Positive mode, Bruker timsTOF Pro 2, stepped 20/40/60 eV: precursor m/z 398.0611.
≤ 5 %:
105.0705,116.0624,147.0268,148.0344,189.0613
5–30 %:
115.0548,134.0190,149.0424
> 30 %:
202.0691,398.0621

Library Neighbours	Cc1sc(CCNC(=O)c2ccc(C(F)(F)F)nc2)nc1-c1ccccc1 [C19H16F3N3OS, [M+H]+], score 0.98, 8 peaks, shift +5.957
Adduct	[M+H]+
Neutral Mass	397.0530
Candidate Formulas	C17H14F3N3OS2 (+2.0 ppm), C12H14F6NO5P (+6.2 ppm), C22H6F3N5 (-9.3 ppm); 201 CHNOPSFCl formulas within 10 ppm
Formula	C17H14F3N3OS2
Groups	amide, benzene ring, thiazole, trifluoromethyl
Smiles	Cc1sc(CCNC(=O)c2cnc(C(F)(F)F)s2)nc1-c1ccccc1
